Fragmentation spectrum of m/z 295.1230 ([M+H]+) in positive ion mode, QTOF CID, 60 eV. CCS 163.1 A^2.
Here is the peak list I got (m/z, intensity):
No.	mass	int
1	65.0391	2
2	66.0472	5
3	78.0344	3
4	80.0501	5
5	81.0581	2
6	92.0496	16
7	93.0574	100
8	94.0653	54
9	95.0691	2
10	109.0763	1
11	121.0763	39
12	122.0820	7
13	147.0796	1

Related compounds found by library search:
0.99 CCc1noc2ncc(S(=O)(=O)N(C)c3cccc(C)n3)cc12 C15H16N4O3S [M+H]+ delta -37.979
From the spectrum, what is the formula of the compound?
C13H18N4O2S
Which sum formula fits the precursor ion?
C13H19N4O2S+
What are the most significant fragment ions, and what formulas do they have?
121.0763 C7H9N2+, 94.0653 C6H8N+, 93.0574 C6H7N+, 92.0496 C6H6N+, 80.0501 C5H6N+, 78.0344 C5H4N+
Identified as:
1-ethyl-N,2-dimethyl-N-(6-methylpyridin-2-yl)-1H-imidazole-4-sulfonamide
Structural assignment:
CCn1cc(S(=O)(=O)N(C)c2cccc(C)n2)nc1C
